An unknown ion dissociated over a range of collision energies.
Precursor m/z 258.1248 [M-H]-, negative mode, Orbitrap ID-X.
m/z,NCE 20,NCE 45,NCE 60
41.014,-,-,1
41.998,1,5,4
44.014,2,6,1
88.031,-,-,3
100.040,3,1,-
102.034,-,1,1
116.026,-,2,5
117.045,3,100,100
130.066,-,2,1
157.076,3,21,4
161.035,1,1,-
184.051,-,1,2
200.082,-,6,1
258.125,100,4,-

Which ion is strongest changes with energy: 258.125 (C14H16N3O2-) at the low end, 117.045 (C7H5N2-) at the high end.
{"fragments": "117.045 C7H5N2-", "formula": "C14H17N3O2", "smiles": "CC1CN(C(=O)c2n[nH]c3ccccc23)CCCO1"}
